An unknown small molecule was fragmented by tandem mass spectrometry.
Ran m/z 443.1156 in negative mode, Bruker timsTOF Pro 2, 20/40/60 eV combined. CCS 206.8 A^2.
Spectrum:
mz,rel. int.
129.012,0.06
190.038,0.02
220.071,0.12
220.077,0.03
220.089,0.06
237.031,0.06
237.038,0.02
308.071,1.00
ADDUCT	[M+Cl]-
FORMULA	C18H24N4O5S
GROUPS	amide; methoxy; urea; thioether; benzene ring
SMILES	c1c(OC)cc(-c2nnc(SC(C)C(=O)NC(=O)NC(C)(C)C)o2)cc1OC
